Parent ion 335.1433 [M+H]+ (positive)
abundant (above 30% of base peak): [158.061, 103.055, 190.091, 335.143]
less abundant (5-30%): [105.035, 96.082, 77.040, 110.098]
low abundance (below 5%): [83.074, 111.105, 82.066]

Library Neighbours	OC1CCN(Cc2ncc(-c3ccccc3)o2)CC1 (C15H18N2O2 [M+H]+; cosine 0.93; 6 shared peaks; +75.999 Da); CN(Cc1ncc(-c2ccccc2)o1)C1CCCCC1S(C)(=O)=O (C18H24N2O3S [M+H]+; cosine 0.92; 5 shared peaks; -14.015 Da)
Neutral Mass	334.1351
Formula	C17H22N2O3S
Smiles	CS(=O)(=O)CC1CCCCN1Cc1ncc(-c2ccccc2)o1
Name	2-(methanesulfonylmethyl)-1-[(5-phenyl-1,3-oxazol-2-yl)methyl]piperidine
Instrument	Bruker timsTOF Pro 2
Collision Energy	stepped 20/40/60 eV
Ccs	178.9
